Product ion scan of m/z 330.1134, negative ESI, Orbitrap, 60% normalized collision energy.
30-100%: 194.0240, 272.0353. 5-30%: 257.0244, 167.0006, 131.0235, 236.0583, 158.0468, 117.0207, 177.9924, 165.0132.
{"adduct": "[M-H]-", "neutral_mass": "331.1200", "formula": "C16H18ClN5O", "fragments": "272.0353 C12H7ClN5O-; 257.0244 C12H6ClN4O-; 194.0240 C7H5ClN5-; 167.0006 C5H2ClN5-; 131.0235 C5HN5-", "smiles": "COc1ccc(CNc2nc(Cl)nc3c2ncn3C(C)C)cc1"}
